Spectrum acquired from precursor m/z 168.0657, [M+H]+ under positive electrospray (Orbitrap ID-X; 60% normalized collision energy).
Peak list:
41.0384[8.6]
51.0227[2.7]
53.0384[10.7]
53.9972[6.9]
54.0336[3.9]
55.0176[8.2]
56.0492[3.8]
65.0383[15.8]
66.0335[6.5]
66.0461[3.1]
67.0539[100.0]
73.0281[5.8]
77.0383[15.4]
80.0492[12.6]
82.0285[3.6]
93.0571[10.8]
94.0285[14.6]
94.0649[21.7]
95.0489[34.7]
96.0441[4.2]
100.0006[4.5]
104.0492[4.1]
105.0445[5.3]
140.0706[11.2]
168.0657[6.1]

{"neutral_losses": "CO (carbon monoxide) to 140.0706", "formula": "C8H9NO3", "groups": "carboxylic acid, pyridine", "smiles": "CCc1c[nH]c(=O)c(C(=O)O)c1"}
